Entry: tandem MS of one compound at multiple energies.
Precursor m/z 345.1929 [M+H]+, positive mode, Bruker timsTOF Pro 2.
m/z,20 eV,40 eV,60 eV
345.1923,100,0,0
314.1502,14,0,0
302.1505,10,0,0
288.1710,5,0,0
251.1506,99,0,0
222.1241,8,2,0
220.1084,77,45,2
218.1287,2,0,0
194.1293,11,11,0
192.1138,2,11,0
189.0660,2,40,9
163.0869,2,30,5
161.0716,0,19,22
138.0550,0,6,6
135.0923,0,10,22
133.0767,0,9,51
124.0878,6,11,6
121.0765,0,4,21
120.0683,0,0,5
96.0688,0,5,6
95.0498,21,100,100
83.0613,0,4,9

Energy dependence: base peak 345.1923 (C18H25N4O3+) at low CE -> 95.0498 (C6H7O+) at high CE.
fragments: 314.1502 C17H20N3O3+, 251.1506 C12H19N4O2+, 220.1084 C11H14N3O2+, 194.1293 C10H16N3O+, 192.1138 C10H14N3O+, 189.0660 C10H9N2O2+, 163.0869 C9H11N2O+, 161.0716 C9H9N2O+
formula: C18H24N4O3
smiles: Cc1occc1CN(C)C(=O)C1CCC(=O)N(C)C1c1nccn1C
